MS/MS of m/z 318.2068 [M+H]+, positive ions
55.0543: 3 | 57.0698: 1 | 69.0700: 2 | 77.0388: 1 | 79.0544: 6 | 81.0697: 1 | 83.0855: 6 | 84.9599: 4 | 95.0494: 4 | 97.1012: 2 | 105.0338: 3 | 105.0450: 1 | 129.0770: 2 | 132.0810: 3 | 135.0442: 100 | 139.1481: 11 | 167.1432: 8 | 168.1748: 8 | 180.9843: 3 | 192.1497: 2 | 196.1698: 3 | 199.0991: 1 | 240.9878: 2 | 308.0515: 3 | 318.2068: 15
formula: C19H27NO3
fragments: 168.1748 C11H22N+, 139.1481 C10H19+, 135.0442 C8H7O2+
groups: amide; benzene ring
smiles: CCCCC1CCC(C(=O)NCc2ccc3c(c2)OCO3)CC1
instrument: Orbitrap ID-X
collision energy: NCE 15/20/60 merged
